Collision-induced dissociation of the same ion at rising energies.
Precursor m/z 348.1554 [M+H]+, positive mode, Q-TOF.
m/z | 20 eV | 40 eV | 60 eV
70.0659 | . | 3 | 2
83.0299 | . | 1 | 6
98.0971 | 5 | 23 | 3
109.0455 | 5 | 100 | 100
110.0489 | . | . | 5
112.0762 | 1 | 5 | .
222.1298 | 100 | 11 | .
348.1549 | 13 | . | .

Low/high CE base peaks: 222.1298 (C13H17FNO+) / 109.0455 (C7H6F+).
Question: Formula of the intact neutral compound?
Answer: C18H22FN3OS
Question: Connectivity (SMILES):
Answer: c1cccc(COC2CCN(Cc3nnc(C4CC4)s3)CC2)c1F
Question: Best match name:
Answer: 1-[(5-cyclopropyl-1,3,4-thiadiazol-2-yl)methyl]-4-[(2-fluorophenyl)methoxy]piperidine
